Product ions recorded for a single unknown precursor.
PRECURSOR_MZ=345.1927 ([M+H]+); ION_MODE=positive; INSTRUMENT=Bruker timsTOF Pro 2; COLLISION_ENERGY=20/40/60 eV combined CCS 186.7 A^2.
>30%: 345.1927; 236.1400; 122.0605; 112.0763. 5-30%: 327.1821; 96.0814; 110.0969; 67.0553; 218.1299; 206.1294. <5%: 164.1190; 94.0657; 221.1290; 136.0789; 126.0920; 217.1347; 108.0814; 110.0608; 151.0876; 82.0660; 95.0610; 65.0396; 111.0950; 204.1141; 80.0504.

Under [M+H]+, neutral M equals 345.1927 - 1.0073 = 344.1854 Da.
43 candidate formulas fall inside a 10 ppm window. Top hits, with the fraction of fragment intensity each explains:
C18H24N4O3 +1.7 ppm, 96%
C13H25ClN8O +4.2 ppm, 92%
C12H25N8O2P +4.7 ppm, 96%
C11H21FN10O2 +6.2 ppm, 96%
Coverage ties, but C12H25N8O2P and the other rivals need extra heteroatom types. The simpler C18H24N4O3 is right (+1.7 ppm; RDBE 9).
Consistent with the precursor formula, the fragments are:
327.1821 C18H23N4O2+, loss of water (H2O)
236.1400 C12H18N3O2+, loss of C6H7NO
122.0605 C7H8NO+, loss of C11H17N3O2
112.0763 C6H10NO+, loss of C12H15N3O2
96.0814 C6H10N+, loss of C12H15N3O3
The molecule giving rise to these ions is C1CC1c1noc(CC2(O)CCCN(Cc3ncc(C4CC4)o3)C2)n1 (C18H24N4O3).
Note: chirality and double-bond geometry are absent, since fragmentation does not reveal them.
